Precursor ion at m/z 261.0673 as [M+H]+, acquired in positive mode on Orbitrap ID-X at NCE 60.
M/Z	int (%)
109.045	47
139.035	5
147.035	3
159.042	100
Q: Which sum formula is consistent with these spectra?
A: C11H11F3N2S
Q: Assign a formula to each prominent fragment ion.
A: 159.042 C8H6F3+, 139.035 C8H5F2+, 109.045 C7H6F+
Q: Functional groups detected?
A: thioether; benzene ring; trifluoromethyl
Q: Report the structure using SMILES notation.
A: C(SC1=NCCN1)c1ccc(C(F)(F)F)cc1
